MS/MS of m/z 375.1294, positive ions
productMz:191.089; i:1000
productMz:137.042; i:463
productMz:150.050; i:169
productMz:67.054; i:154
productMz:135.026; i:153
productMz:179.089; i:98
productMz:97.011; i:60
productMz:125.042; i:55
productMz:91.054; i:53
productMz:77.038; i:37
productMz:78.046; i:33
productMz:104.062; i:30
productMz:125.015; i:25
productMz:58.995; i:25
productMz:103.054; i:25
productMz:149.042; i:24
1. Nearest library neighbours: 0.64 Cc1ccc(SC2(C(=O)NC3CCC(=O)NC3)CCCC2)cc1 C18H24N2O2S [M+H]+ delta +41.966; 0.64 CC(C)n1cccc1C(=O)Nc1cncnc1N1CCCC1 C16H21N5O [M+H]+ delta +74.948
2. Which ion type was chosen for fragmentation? [M+H-H2O]+
3. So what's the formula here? C20H25ClN2O2S
4. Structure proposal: CC(O)c1ccc(C2(CNC(=O)NCc3ccc(Cl)cc3)CCCC2)s1
5. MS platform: Orbitrap ID-X, MSn scans merged into one pseudo-MS2
6. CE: stepped or merged NCE 15/20/40/60
